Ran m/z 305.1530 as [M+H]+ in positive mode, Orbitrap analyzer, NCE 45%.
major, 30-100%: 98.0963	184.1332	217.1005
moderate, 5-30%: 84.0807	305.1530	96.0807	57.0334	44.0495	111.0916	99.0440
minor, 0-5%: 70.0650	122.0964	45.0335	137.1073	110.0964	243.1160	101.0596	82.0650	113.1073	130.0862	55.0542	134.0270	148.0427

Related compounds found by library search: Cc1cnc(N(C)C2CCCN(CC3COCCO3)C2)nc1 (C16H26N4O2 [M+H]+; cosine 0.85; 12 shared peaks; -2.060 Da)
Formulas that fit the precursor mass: C13H24N2O4S (+0.1 ppm), C11H18F2N6O2 (-0.7 ppm), C16H21ClN4 (+0.8 ppm), C12H22FN4O2P (-2.4 ppm), C14H25FN2S2 (+4.6 ppm); 13 CHNOPSFCl formulas within 5 ppm
MolecularFormula: C13H24N2O4S
Parent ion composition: C13H25N2O4S+
Which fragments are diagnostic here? 84.0807 = tetrahydropyridinium (piperidine type)
Any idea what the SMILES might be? C1CCC(NS(=O)(=O)C2CC2)CN1CC1COCCO1
Best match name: N-{1-[(1,4-dioxan-2-yl)methyl]piperidin-3-yl}cyclopropanesulfonamide
